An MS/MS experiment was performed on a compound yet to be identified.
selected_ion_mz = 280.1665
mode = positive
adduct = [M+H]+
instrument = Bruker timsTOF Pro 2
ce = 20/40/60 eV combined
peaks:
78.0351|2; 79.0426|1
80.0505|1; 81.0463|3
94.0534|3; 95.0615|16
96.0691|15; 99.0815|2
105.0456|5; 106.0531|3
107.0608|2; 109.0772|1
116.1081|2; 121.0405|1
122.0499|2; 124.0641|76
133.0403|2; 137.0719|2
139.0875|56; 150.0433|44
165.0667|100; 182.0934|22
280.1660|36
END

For [M+H]+ the neutral molecule weighs 280.1665 - 1.0073 = 279.1592.
There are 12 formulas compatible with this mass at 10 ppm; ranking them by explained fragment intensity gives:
C14H21N3O3 +3.3 ppm, 99%
C9H22ClN7O +6.4 ppm, 73%
C8H22N7O2P +7.0 ppm, 62%
C9H19F2N7O -9.6 ppm, 50%
C12H18FN7 -5.5 ppm, 14%
C14H21N3O3 was retained as the molecular formula: +3.3 ppm, RDBE 6, best fragment agreement.
Interpretation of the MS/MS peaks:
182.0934 C8H12N3O2+, loss of C6H10O
165.0667 C8H9N2O2+, loss of C6H13NO
150.0433 C7H6N2O2+, loss of C7H16NO
139.0875 C7H11N2O+, loss of C7H11NO2
124.0641 C6H8N2O+, loss of C8H14NO2
105.0456 C6H5N2+, loss of C8H17NO3
96.0691 C5H8N2+, loss of C9H14NO3
95.0615 C5H7N2+, loss of C9H15NO3
Assign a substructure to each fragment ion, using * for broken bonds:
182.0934 *NC(=O)Nc1cc(C)cnc1OC
165.0667 *C(=O)Nc1cc(C)cnc1OC
139.0875 *Nc1cc(C)cnc1OC
105.0456 *Nc1cc(C)cnc1*
The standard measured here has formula C14H21N3O3 and structure COc1ncc(C)cc1NC(=O)NC1(C)CCOCC1.
